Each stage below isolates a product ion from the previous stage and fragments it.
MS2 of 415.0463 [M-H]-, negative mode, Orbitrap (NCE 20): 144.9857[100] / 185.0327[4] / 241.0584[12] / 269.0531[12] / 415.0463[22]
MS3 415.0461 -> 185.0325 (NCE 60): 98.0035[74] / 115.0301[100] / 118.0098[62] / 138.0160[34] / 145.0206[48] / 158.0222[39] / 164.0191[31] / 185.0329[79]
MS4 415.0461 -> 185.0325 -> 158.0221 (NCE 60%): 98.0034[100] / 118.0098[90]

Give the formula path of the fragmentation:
C18H12ClF4N2O3- -(C10H8ClFO3)-> C8H4F3N2- -(CHN)-> C7H3F3N-
{"formula": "C18H13ClF4N2O3", "smiles": "c1cc(OCC(C)(O)C(=O)Nc2ccc(C#N)c(C(F)(F)F)c2)cc(F)c1Cl", "name": "S-23"}
